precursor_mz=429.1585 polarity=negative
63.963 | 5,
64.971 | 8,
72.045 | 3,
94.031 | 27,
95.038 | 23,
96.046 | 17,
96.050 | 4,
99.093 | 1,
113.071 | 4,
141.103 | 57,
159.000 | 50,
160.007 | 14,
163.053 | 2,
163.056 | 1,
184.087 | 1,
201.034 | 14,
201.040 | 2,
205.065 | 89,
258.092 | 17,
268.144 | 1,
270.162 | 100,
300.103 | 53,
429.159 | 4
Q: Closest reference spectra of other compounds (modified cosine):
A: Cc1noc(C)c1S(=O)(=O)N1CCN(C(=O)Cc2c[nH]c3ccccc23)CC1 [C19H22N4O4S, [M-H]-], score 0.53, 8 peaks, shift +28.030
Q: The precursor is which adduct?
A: [M-H]-
Q: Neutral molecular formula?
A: C21H26N4O4S
Q: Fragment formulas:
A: 270.162 C16H20N3O-; 258.092 C10H16N3O3S-; 205.065 C7H13N2O3S-; 201.034 C7H9N2O3S-; 160.007 C5H6NO3S-; 141.103 C7H13N2O-; 96.046 C5H6NO-; 94.031 C5H4NO-
Q: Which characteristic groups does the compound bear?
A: amide, sulfonamide, benzene ring, indole
Q: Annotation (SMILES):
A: Cc1noc(C)c1S(=O)(=O)N1CCCN(C(=O)CCc2c[nH]c3ccccc23)CC1
Q: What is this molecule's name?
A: 1-{4-[(3,5-dimethyl-1,2-oxazol-4-yl)sulfonyl]-1,4-diazepan-1-yl}-3-(1H-indol-3-yl)propan-1-one
Q: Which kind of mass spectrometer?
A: Bruker timsTOF Pro 2
Q: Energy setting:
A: 40 eV
Q: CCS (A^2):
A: 188.3
